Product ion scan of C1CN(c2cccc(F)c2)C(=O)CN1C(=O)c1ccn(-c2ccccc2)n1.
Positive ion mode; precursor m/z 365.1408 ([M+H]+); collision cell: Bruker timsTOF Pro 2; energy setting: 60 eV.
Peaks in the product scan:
77.039, 59
89.039, 142
116.050, 744
135.048, 23
142.053, 348
170.072, 92
171.056, 999
CCS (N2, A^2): 190.2
